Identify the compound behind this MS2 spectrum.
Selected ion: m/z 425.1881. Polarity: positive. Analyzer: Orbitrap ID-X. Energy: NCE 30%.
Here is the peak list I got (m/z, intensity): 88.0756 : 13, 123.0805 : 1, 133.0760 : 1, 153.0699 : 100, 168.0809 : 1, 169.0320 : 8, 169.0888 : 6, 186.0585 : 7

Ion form [M+H]+; neutral M computed as 425.1881 - 1.0073 = 424.1808.
formula_candidates=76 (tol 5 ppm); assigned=C24H28N2O3S; error=-2.9 ppm; rdbe=12
Diagnostic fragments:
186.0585 C8H12NO2S+, loss of C16H17NO
169.0320 C8H9O2S+, loss of C16H20N2O
153.0699 C12H9+, loss of C12H20N2O3S
88.0756 C4H10NO+, loss of C20H19NO2S
Annotated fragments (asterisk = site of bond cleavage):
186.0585 *NS(=O)(=O)c1ccc(C)c(C)c1
169.0320 *S(=O)(=O)c1ccc(C)c(C)c1
153.0699 *CC(*)c1cccc2ccccc12
88.0756 *N1CCOCC1
Verdict: Cc1ccc(S(=O)(=O)NCC(c2cccc3ccccc23)N2CCOCC2)cc1C (formula C24H28N2O3S).
